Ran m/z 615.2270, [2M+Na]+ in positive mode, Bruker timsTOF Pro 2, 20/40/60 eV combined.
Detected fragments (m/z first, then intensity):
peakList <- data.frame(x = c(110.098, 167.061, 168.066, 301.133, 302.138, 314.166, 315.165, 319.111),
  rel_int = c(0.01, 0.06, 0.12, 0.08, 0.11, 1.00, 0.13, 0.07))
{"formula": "C14H20N2O3S", "rdbe": "6", "smiles": "c1cc(C)cc(S(=O)(=O)NC2C(=O)NCC2(C)C)c1C"}
